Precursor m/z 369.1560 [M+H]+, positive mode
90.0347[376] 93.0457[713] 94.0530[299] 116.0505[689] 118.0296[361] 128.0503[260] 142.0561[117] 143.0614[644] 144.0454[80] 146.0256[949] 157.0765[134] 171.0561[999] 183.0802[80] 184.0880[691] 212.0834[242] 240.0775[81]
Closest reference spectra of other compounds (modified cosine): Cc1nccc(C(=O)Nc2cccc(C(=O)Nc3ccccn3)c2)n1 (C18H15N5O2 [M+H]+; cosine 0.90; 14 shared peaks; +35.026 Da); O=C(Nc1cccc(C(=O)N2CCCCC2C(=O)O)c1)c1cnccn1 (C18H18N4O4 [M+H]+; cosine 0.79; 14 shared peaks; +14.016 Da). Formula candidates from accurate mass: C19H20N4O4 (+0.7 ppm), C18H25ClN2O4 (-4.2 ppm), C16H26F2O5S (+4.9 ppm), C18H31Cl2FS (-5.5 ppm); 85 CHNOPSFCl formulas within 10 ppm. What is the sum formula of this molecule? C19H20N4O4. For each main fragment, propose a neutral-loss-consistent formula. 184.0880 C11H10N3+; 171.0561 C10H7N2O+; 146.0256 C8H4NO2+; 143.0614 C9H7N2+; 118.0296 C7H4NO+; 116.0505 C8H6N+; 93.0457 C5H5N2+; 90.0347 C6H4N+. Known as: 1-[3-(2-methylpyrimidine-4-amido)benzoyl]piperidine-2-carboxylic acid. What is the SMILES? Cc1nccc(C(=O)Nc2cccc(C(=O)N3CCCCC3C(=O)O)c2)n1. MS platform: Bruker timsTOF Pro 2. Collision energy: 60 eV. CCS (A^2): 193.3.
